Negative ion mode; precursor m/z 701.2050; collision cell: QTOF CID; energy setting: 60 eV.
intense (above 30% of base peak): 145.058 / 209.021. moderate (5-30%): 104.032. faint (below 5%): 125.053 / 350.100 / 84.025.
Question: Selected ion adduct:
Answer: [2M-H]-
Question: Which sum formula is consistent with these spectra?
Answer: C13H19F2N3O4S
Question: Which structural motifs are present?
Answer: carboxylic acid; sulfonamide; piperidine; pyrazole
Question: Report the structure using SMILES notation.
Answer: Cc1nn(C)c(S(=O)(=O)N2CCCC(C)C2C(=O)O)c1C(F)F
Question: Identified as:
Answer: 1-{[4-(difluoromethyl)-1,3-dimethyl-1H-pyrazol-5-yl]sulfonyl}-3-methylpiperidine-2-carboxylic acid
